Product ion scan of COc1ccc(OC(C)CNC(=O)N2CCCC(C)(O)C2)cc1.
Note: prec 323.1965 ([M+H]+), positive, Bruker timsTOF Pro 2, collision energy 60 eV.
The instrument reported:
- 70.066   28% [C4H8N+]
- 79.055   11% [C6H7+]
- 81.070   11% [C6H9+]
- 82.065   10% [C5H8N+]
- 83.073   10% [C5H9N+]
- 96.045   22% [C5H6NO+]
- 96.081   15% [C6H10N+]
- 98.097   100% [C6H12N+]
